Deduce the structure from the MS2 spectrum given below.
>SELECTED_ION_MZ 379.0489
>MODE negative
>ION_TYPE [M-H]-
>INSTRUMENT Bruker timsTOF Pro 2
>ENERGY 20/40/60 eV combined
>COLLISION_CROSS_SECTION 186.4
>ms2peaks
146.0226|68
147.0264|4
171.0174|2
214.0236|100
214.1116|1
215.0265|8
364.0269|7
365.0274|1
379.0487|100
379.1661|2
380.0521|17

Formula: C16H11F3N4O2S
Smiles: c1(C(=O)Nc2nc(-c3ccc(OC)cc3)ns2)cccnc1C(F)(F)F
